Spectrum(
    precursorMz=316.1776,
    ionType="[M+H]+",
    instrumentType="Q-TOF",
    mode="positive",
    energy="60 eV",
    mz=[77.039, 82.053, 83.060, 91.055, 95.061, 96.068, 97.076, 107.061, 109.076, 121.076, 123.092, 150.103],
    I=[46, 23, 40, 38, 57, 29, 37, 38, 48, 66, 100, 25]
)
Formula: C16H21N5O2
Groups: amide; imidazole; alkyne
Smiles: C#CCCC1(CCC(=O)NC2CCOC2c2nccn2C)N=N1
